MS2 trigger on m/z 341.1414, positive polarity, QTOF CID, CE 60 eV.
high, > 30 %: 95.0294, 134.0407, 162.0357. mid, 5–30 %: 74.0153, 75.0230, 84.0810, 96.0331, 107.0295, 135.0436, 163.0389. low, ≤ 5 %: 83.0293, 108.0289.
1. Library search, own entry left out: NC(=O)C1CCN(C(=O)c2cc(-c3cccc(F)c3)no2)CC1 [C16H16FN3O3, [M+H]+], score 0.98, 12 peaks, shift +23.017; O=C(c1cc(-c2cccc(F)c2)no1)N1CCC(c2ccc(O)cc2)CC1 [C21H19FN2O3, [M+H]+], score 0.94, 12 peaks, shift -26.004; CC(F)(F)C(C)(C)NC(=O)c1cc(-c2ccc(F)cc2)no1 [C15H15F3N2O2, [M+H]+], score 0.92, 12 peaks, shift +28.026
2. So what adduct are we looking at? [M+H]+
3. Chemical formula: C18H17FN4O2
4. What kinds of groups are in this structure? amide; benzene ring; piperidine; pyrazole; aryl fluoride
5. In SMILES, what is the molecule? O=C(c1cc(-c2cccc(F)c2)no1)N1CCCC(n2cccn2)C1
